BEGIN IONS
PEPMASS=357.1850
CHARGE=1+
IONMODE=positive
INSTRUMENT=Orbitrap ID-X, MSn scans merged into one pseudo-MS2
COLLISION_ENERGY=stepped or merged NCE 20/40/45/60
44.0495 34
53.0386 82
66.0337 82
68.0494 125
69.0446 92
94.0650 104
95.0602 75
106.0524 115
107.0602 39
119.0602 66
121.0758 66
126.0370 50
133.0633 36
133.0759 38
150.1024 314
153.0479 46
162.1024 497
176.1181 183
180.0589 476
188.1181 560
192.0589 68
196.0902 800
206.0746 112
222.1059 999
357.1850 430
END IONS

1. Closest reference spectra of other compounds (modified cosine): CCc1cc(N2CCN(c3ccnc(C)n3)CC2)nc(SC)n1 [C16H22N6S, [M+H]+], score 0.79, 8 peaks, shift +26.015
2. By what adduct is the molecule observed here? [M+H]+
3. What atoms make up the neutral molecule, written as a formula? C18H24N6S
4. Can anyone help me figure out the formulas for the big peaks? 222.1059 C11H16N3S+; 196.0902 C9H14N3S+; 188.1181 C11H14N3+
5. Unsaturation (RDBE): 10
6. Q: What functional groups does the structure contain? thioether, piperazine, pyrimidine
7. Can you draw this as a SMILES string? CSc1nc(C)c(C)c(N2CCN(c3ccnc(C4CC4)n3)CC2)n1
